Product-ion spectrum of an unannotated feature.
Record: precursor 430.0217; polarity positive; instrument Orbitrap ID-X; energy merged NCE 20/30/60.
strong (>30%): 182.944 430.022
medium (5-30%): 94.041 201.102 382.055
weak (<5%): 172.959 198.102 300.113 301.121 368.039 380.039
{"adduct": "[M+H]+", "formula": "C19H16BrN3O2S", "smiles": "Cc1ccc(-n2nc3c(c2NC(=O)c2ccccc2Br)C[S+]([O-])C3)cc1"}
